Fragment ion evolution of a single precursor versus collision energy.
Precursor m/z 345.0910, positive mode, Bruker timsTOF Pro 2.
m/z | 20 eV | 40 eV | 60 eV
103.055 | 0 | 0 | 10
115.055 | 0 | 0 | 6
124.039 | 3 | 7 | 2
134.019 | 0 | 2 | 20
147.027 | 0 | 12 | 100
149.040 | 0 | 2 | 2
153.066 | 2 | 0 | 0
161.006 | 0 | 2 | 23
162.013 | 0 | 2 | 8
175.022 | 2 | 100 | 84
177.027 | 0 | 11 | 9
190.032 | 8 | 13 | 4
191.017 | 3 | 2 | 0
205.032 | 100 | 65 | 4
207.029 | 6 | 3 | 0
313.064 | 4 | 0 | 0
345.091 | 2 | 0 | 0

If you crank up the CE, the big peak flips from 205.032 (C11H9O2S+) to 147.027 (C9H7S+).
Q: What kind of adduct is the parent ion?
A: [M+H]+
Q: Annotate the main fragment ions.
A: 205.032 C11H9O2S+; 190.032 C10H8NOS+; 175.022 C10H7OS+; 161.006 C9H5OS+; 147.027 C9H7S+; 134.019 C8H6S+
Q: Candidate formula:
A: C17H16N2O4S
Q: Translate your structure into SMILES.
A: COC(=O)c1sc2ccccc2c1CNC(=O)Cc1cc(C)on1
